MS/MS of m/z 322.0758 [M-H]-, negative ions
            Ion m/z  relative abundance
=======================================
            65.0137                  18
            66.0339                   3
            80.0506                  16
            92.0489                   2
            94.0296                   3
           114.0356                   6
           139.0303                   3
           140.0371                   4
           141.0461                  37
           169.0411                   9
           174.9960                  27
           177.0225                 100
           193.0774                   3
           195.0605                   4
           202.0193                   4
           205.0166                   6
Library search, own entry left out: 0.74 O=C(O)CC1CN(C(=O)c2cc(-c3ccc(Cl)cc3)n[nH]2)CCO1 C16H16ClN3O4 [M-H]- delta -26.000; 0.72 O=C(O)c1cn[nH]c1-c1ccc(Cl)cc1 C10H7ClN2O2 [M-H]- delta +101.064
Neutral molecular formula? C15H15ClFN3O2
Any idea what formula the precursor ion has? C15H14ClFN3O2-
Give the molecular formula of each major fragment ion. 205.0166 C10H6ClN2O-; 177.0225 C9H6ClN2-; 169.0411 C10H5N2O-; 141.0461 C9H5N2-; 114.0356 C5H5FNO-; 80.0506 C5H6N-; 65.0137 C3HN2-
How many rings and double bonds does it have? 9
Q: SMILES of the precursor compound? O=C(c1cc(-c2ccccc2Cl)[nH]n1)N1CC(F)CC1CO
Instrument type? Bruker timsTOF Pro 2
CE: 60 eV
CCS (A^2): 175.3
